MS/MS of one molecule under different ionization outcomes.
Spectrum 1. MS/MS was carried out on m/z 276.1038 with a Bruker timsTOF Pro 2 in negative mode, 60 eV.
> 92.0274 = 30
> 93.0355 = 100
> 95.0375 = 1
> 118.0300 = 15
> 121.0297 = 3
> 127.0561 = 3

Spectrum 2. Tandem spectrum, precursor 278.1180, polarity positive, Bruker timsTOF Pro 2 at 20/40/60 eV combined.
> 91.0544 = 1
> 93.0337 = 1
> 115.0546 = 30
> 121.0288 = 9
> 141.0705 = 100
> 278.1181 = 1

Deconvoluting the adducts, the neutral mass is 277.1111 from 276.1038 as [M-H]-; 277.1107 from 278.1180 as [M+H]+.
Formula	C18H15NO2
Fragments	from the [M+H]+ precursor, 141.0705 C11H9+, 121.0288 C7H5O2+
Smiles	c1cccc2cc(CNC(=O)c3cccc(O)c3)ccc12
